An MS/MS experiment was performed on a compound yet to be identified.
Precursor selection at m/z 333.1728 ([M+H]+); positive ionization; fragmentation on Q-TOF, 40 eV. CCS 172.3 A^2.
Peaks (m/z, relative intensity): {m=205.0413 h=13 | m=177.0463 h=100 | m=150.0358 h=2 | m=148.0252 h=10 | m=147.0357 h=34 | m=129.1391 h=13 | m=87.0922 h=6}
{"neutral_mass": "332.1649", "fragments": "205.0413 C10H6FN2O2+; 177.0463 C9H6FN2O+; 147.0357 C8H4FN2+; 129.1391 C7H17N2+; 87.0922 C4H11N2+", "formula": "C17H21FN4O2", "smiles": "CC(C)N1CCN(C(=O)Cn2cnc3ccc(F)cc3c2=O)CC1"}
